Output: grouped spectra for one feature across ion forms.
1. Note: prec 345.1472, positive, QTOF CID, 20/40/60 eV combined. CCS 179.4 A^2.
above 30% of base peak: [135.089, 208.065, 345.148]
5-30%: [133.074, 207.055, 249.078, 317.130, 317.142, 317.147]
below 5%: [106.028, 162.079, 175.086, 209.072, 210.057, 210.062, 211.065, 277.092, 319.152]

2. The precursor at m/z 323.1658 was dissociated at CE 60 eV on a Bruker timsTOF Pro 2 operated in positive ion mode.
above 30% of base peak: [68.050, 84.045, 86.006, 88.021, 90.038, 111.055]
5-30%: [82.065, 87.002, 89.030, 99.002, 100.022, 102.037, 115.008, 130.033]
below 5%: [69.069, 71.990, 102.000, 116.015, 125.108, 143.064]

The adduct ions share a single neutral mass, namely 322.1580 from 345.1472 as [M+Na]+; 322.1585 from 323.1658 as [M+H]+.
formula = C14H22N6OS
fragments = from the [M+H]+ precursor, 111.055 C5H7N2O+; 90.038 C3H8NS+; 86.006 C3H4NS+; 84.045 C4H6NO+; 68.050 C4H6N+
smiles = CCN(CC(C)C#N)C(=O)CSc1nnnn1C1CCCC1
name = N-(2-cyano-2-methylethyl)-2-[(1-cyclopentyl-1H-1,2,3,4-tetrazol-5-yl)sulfanyl]-N-ethylacetamide
